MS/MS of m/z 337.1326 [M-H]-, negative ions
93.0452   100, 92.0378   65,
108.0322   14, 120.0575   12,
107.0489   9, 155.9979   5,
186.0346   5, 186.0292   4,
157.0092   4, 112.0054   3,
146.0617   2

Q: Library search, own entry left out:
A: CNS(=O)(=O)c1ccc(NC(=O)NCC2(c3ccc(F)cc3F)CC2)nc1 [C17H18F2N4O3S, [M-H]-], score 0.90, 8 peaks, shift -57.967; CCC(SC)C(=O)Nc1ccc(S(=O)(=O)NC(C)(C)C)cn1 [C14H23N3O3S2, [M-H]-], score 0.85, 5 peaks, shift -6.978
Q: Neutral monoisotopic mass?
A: 338.1413
Q: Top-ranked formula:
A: C15H22N4O3S
Q: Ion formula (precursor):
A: C15H21N4O3S-
Q: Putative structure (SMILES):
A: CNS(=O)(=O)c1ccc(NC(=O)NCC2(C3CC3)CCC2)nc1
Q: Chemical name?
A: 3-[(1-cyclopropylcyclobutyl)methyl]-1-[5-(methylsulfamoyl)pyridin-2-yl]urea
Q: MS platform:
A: Bruker timsTOF Pro 2
Q: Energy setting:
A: 60 eV
Q: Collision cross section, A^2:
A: 197.7
